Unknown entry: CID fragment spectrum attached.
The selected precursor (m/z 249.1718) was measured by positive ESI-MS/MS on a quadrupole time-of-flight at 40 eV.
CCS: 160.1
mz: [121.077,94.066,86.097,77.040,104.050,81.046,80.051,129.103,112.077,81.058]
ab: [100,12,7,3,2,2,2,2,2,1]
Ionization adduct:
[M+H]+
Anyone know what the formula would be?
C13H20N4O
In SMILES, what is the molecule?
CC1CCCN1C(=O)NC1CCc2cn[nH]c2C1
